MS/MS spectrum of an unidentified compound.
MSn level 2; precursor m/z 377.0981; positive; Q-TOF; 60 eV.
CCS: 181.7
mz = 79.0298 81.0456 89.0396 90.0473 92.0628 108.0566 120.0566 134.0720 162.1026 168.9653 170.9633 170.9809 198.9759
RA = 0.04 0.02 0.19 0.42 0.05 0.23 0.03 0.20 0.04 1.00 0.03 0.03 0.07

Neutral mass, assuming [M+H]+: 377.0981 - 1.0073 = 376.0908 Da.
The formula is C17H21BrN4O (+2.5 ppm, RDBE 9).
Product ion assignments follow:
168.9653 C7H6Br+, loss of C10H16N4O
134.0720 C7H8N3+, loss of C10H14BrNO
108.0566 C5H6N3+, loss of C12H16BrNO
90.0473 C7H6+, loss of C10H16BrN4O
89.0396 C7H5+, loss of C10H17BrN4O
Explained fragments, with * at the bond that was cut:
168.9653 *Cc1cc(Br)ccc1*
The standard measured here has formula C17H21BrN4O and structure COc1ccc(Br)cc1CNC1CCN(c2ncccn2)CC1.
Isomeric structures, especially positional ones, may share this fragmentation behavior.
